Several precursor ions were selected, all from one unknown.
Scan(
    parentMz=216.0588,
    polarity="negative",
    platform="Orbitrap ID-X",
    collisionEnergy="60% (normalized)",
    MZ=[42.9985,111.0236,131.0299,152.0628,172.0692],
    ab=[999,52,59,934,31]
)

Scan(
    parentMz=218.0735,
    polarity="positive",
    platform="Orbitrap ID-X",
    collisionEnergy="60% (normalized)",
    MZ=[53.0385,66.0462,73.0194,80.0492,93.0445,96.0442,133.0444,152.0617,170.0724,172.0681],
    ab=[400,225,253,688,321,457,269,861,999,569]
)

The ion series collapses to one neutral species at 217.0661 from 216.0588 as [M-H]-, 217.0662 from 218.0735 as [M+H]+.
Q: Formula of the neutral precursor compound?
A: C8H9F2N3O2
Q: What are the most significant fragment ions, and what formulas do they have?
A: from the [M+H]+ precursor, 172.0681 C7H8F2N3+, 170.0724 C7H9FN3O+, 152.0617 C7H7FN3+, 93.0445 C5H5N2+, 53.0385 C4H5+
Q: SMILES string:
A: O=C(O)C1CCc2nnc(C(F)F)n2C1
